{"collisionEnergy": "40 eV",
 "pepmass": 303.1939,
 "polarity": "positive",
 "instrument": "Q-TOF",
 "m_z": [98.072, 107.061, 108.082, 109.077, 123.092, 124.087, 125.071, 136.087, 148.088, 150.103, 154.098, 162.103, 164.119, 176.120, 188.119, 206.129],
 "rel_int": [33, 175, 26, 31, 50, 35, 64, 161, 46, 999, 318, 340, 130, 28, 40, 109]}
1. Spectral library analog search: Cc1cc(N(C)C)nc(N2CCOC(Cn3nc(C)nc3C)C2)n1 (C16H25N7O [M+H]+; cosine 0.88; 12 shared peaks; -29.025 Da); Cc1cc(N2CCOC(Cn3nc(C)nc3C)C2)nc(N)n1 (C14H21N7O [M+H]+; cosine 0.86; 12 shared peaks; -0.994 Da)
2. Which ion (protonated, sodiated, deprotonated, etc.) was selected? [M+H]+
3. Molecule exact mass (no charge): 302.1855
4. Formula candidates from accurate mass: C13H27N4O2P (-1.8 ppm), C15H22N6O (+3.7 ppm), C17H28F2S (-4.5 ppm), C19H26O3 (-5.2 ppm); 16 CHNOPSFCl formulas within 10 ppm
5. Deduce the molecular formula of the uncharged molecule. C15H22N6O
6. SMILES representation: Cc1cc(C)nc(N2CCOC(Cn3nc(C)nc3C)C2)n1
